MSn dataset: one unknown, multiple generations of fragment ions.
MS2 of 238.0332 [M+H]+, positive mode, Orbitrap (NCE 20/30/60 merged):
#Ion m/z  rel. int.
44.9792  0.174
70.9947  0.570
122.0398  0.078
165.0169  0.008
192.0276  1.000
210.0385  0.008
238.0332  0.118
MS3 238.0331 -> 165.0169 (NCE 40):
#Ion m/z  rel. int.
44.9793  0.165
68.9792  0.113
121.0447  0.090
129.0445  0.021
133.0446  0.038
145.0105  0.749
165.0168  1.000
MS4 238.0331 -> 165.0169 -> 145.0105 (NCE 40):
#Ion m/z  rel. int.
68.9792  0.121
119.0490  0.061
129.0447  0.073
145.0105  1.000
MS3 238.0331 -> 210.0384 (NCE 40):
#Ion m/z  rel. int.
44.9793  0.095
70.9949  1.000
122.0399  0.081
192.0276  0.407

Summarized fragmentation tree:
C11H9FNO2S+ -(CO)-> C10H9FNOS+
Q: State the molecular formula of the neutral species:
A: C11H8FNO2S
Q: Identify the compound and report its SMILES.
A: Fc1ccccc1-c1nc(CC(=O)O)cs1
